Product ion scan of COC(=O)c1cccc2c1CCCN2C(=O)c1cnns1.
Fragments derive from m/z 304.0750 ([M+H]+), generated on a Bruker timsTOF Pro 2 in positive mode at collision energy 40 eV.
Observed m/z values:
s (above 30% of base peak): 130.066	158.061	160.040	186.056	190.050
m (5-30%): 104.050	115.054	132.044	132.081	142.066	156.082	168.045	172.076	184.077	202.033	216.047
Collision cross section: 170.1
